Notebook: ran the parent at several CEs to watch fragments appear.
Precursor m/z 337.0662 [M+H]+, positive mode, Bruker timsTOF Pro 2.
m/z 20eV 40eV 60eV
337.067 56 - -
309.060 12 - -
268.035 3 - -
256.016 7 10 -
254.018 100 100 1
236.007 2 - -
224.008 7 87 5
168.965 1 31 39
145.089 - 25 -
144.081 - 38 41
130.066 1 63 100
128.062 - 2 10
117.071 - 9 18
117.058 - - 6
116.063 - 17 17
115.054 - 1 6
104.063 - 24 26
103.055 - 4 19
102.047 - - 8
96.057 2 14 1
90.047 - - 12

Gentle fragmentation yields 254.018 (C11H13BrNO+) as the main ion, while stronger fragmentation makes 130.066 (C9H8N+) the main ion.
FRAGMENTS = 254.018 C11H13BrNO+; 224.008 C10H11BrN+; 168.965 C7H6Br+; 145.089 C10H11N+; 144.081 C10H10N+; 130.066 C9H8N+; 128.062 C10H8+; 117.071 C9H9+
FORMULA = C14H17BrN4O
SMILES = Cn1nncc1CN1CCOC(c2ccccc2Br)C1
